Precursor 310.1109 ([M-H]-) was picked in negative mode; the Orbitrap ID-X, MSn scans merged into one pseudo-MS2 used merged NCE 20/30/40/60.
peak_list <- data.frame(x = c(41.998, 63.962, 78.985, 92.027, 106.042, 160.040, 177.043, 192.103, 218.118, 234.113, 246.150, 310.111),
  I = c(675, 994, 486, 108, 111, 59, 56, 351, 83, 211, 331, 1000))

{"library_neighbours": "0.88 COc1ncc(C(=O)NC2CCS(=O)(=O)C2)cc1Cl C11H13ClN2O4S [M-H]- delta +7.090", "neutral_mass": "311.1191", "formula": "C15H21NO4S", "fragments": "246.150 C15H20NO2-, 192.103 C11H14NO2-, 78.985 CH3O2S-, 63.962 O2S-, 41.998 CNO-", "diagnostic_ions": "41.998 = cyanate", "smiles": "CCCCOc1ccc(C(=O)NC2CCS(=O)(=O)C2)cc1"}
